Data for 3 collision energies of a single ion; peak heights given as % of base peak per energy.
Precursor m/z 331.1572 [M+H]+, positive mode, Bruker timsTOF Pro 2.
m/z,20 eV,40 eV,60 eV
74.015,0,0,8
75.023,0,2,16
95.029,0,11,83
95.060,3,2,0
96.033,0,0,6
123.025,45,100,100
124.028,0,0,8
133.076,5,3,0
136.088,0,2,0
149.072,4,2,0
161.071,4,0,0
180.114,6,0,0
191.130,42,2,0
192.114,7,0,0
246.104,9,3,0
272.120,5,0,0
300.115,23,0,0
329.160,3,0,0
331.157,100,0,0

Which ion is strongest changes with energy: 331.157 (C17H20FN4O2+) at the low end, 123.025 (C7H4FO+) at the high end.
What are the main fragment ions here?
300.115 C16H15FN3O2+, 123.025 C7H4FO+, 95.029 C6H4F+, 75.023 C6H3+
Composition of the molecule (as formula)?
C17H19FN4O2
Top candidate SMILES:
CNC(=O)C1CN(C(=O)c2ccccc2F)CC1c1cnn(C)c1
Name:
(3R,4S)-1-(2-fluorobenzoyl)-N-methyl-4-(1-methyl-1H-pyrazol-4-yl)pyrrolidine-3-carboxamide
